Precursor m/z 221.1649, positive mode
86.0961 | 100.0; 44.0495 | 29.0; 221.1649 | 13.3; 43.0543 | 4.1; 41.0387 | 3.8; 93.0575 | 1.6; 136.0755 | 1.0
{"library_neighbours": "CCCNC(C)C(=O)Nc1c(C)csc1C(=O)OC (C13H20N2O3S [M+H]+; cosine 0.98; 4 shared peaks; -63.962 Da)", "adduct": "[M+H]+", "neutral_mass": "220.1576", "formula": "C13H20N2O", "class": "Organic acids and derivatives > Carboxylic acids and derivatives > Amino acids, peptides, and analogues", "groups": "amide, secondary amine, benzene ring", "smiles": "CCCNC(C)C(=O)Nc1ccccc1C", "name": "prilocaine", "instrument": "Orbitrap ID-X", "collision_energy": "merged NCE 15/20/60"}
